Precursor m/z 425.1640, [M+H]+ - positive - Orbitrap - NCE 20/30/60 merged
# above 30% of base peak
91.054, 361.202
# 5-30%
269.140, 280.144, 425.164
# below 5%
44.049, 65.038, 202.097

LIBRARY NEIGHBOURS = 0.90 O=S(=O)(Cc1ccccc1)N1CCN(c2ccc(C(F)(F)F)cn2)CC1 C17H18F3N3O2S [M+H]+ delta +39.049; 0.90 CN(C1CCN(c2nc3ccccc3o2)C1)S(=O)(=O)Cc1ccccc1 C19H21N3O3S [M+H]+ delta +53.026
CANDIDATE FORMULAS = C22H24N4O3S (-0.4 ppm), C19H28ClF3N2OS (+1.0 ppm), C16H27Cl2FN6O2 (+2.5 ppm), C16H26ClF5N2O3 (+3.6 ppm), C15H26F5N2O4P (+4.0 ppm); 93 CHNOPSFCl formulas within 5 ppm
FORMULA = C22H24N4O3S
DIAGNOSTIC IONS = 91.054 = benzyl/tropylium
GROUPS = nitrile; sulfonamide; benzene ring; pyridine; pyrrolidine
SMILES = N#Cc1cc2c(nc1N1CC3CN(S(=O)(=O)Cc4ccccc4)CC3C1)CCOC2
